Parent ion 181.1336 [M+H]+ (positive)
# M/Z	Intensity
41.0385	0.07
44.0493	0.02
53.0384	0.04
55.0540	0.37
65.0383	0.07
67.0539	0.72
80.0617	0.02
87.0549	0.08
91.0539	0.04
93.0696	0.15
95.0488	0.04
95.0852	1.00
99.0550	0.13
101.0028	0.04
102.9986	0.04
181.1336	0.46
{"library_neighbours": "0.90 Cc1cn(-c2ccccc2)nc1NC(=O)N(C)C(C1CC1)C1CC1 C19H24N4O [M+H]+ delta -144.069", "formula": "C10H16N2O", "class": "Organoheterocyclic compounds > Azolines > Oxazolines", "smiles": "C1COC(NC(C2CC2)C2CC2)=N1", "name": "Rilmenidine", "instrument": "Orbitrap ID-X", "collision_energy": "NCE 20/30/60 merged"}
